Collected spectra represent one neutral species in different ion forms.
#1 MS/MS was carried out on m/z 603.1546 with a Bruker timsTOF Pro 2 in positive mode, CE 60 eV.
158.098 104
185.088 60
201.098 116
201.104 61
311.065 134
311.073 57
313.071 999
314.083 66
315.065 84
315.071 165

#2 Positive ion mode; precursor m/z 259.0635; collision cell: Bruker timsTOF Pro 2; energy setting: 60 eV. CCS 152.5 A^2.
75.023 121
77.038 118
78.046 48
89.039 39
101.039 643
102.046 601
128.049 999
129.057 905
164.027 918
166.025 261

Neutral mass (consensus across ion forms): 290.0827 from 603.1546 as [2M+Na]+, 290.0824 from 259.0635 as [M+H-CH3OH]+
Question: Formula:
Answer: C15H15ClN2O2
Question: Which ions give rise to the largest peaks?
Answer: from the [2M+Na]+ precursor, 313.071 C15H15ClN2NaO2+
Question: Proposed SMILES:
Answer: C#CC(COC)NC(=O)Cc1c[nH]c2cccc(Cl)c12
